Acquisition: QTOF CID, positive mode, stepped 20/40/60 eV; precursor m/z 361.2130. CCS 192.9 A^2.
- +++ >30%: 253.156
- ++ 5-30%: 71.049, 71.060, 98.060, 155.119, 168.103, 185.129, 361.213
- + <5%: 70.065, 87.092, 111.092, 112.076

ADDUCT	[M+H]+
FORMULA	C20H28N2O4
SMILES	C1CN(C(=O)C2CCCO2)CCN1C(=O)CCCOc1ccccc1C
